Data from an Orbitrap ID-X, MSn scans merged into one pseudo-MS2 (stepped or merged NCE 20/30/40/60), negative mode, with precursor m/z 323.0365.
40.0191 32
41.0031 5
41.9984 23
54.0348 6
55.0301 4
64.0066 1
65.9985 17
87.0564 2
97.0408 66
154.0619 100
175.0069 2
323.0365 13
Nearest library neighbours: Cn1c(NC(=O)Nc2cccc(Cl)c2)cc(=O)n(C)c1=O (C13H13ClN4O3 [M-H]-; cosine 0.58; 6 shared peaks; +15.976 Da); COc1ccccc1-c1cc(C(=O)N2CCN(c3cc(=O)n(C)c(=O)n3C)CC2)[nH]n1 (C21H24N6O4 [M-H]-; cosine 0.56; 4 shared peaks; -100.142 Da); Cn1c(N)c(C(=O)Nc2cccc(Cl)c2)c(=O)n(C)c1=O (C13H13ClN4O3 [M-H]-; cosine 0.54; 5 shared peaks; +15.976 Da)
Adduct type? [M-H]-
What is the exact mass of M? 324.0448
Elemental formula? C13H13ClN4O2S
Any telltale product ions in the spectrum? 41.9984 = cyanate
How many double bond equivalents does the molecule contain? 9
Assigned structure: Cn1c(NC(=S)Nc2ccc(Cl)cc2)cc(=O)n(C)c1=O
